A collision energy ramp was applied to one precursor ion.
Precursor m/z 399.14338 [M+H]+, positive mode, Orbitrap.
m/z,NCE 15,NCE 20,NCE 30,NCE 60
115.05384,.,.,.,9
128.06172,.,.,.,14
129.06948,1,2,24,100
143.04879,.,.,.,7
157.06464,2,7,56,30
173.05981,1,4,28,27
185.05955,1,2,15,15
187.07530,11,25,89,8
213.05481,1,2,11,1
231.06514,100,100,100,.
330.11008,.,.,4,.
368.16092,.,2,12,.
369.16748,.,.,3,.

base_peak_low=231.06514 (C13H11O4+); base_peak_high=129.06948 (C10H9+)
- Main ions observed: 231.06514 C13H11O4+; 213.05481 C13H9O3+; 187.07530 C12H11O2+; 185.05955 C12H9O2+; 173.05981 C11H9O2+; 157.06464 C11H9O+; 129.06948 C10H9+; 128.06172 C10H8+
- Composition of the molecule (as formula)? C22H22O7
- NP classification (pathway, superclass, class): Shikimates and Phenylpropanoids; Lignans
- Proper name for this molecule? Deoxypodophyllotoxin
- Proposed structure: COc1cc(C2c3cc4c(cc3CC3COC(=O)C32)OCO4)cc(OC)c1OC
